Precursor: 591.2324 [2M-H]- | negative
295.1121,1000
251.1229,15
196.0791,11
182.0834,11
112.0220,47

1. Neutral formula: C14H20N2O3S
2. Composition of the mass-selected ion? C28H39N4O6S2-
3. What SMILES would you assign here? CCc1ncc(C(=O)N2CCCC(CCC(=O)O)C2)s1
4. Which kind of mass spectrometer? Bruker timsTOF Pro 2
5. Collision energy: 40 eV
6. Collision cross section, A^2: 231.6
